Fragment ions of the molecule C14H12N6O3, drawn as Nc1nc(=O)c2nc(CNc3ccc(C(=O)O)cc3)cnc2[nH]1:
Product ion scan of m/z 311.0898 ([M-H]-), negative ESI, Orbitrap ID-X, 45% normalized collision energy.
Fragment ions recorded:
{"m_z": [92.050,132.043,136.040,162.041,175.049,224.093,268.083,311.089],
 "rel": [51,41,89,10,100,8,13,19],
 "annotation": ["C6H6N-","C6H4N4-","C7H6NO2-","C6H4N5O-","C7H5N5O-","C12H10N5-","C13H10N5O2-","C14H11N6O3-"]}
